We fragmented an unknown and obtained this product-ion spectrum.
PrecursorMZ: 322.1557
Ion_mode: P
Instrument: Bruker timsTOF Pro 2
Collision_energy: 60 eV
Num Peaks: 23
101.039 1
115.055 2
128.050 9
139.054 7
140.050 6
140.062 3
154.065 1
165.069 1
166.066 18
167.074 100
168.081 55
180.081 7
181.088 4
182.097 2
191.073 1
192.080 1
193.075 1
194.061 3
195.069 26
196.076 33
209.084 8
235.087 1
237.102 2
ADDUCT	[M+H]+
FORMULA	C19H19N3O2
SMILES	CN1CCN(C(=O)c2cc(-c3ccco3)nc3ccccc23)CC1
